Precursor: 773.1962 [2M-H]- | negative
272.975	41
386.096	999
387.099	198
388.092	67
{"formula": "C16H22ClN3O4S", "instrument": "Bruker timsTOF Pro 2", "collision_energy": "40 eV", "ccs": "259.6"}
